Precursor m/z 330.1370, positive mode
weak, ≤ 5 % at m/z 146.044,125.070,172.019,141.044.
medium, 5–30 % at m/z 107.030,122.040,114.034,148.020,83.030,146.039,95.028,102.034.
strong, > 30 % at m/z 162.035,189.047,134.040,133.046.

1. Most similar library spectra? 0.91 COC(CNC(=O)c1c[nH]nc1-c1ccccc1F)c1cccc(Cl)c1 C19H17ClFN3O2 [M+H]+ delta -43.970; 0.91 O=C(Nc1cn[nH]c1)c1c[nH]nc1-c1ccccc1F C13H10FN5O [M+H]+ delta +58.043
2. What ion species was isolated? [M+H]+
3. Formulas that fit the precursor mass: C16H16FN5O2 (+2.8 ppm), C8H21ClFN9S (-4.8 ppm), C13H20FN5O2S (-7.4 ppm), C11H23NO10 (-7.5 ppm); 45 CHNOPSFCl formulas within 10 ppm
4. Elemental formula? C16H16FN5O2
5. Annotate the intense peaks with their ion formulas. 189.047 C10H6FN2O+; 146.039 C9H5FN+; 125.070 C6H9N2O+; 95.028 C6H4F+
6. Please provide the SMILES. c1(C)noc(CCCNC(=O)c2c[nH]nc2-c2ccccc2F)n1
7. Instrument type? Bruker timsTOF Pro 2
8. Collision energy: 60 eV
9. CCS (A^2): 175.6
